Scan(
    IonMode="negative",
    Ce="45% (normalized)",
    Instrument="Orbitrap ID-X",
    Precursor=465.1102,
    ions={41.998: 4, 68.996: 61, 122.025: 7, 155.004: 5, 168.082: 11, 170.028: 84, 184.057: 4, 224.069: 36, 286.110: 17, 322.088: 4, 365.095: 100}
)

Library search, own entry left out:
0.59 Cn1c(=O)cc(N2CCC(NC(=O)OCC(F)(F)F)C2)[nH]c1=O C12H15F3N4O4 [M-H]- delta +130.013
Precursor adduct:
[M-H]-
Which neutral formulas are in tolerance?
C22H21F3N2O4S (+0.1 ppm), C19H22N4O8S (+3.5 ppm), C17H17ClF2N10O2 (-3.8 ppm); 194 CHNOPSFCl formulas within 5 ppm
Best-fit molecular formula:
C22H21F3N2O4S
Enter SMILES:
Cc1c(C(=O)Nc2ccc(S(C)(=O)=O)cc2)cn(CCO)c1-c1ccccc1C(F)(F)F
Substance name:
Esaxerenone
